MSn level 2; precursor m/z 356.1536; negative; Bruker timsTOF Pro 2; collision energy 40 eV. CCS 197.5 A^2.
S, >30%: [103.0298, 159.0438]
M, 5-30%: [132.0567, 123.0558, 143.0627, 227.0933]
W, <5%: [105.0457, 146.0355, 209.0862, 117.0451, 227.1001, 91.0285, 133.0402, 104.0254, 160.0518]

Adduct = [M-H]-
Formula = C18H20FN5O2
Smiles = Cc1noc(C)c1CN1CC(F)CC1CNC(=O)c1ccc(C#N)cn1
